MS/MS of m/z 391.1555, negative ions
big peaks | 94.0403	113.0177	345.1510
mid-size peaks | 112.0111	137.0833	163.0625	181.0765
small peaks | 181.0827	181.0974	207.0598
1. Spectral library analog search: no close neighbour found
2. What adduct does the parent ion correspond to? [M+HCOO]-
3. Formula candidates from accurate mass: C16H22N6OS (-0.8 ppm), C17H28Cl2N2O (-1.7 ppm), C21H24F2S (+1.8 ppm), C21H21F3O (+8.2 ppm), C15H23FN2O6 (+9.5 ppm); 63 CHNOPSFCl formulas within 10 ppm
4. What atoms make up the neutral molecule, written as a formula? C16H22N6OS
5. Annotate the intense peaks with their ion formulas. 345.1510 C16H21N6OS-, 113.0177 C4H5N2S-, 94.0403 C4H4N3-
6. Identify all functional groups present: amide, piperidine, thiazole, pyrimidine
7. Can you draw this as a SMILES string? N1(c2nc(C)cs2)CCC(C(=O)NCCNc2ncccn2)CC1
8. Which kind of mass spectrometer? Bruker timsTOF Pro 2
9. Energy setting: 40 eV
10. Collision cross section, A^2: 201.9
